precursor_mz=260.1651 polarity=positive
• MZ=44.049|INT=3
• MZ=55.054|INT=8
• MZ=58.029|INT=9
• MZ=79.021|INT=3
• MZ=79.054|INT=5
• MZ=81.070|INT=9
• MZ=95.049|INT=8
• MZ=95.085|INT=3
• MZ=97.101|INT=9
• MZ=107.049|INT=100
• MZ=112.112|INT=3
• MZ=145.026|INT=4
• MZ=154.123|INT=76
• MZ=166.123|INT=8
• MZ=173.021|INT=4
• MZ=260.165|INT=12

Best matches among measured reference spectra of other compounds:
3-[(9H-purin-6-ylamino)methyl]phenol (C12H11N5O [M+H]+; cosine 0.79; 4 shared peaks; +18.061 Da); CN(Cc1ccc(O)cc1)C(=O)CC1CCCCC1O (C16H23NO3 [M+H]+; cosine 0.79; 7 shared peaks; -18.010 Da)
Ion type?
[M+H-H2O]+
neutral_monoisotopic_mass:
277.1678
Formula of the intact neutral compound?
C16H23NO3
Major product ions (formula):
154.123 C9H16NO+; 107.049 C7H7O+; 81.070 C6H9+
Rings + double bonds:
6
Propose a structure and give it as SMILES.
CN(Cc1ccc(O)cc1)C(=O)CC1(O)CCCCC1
MS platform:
Orbitrap ID-X
Collision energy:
stepped or merged NCE 20/30/60
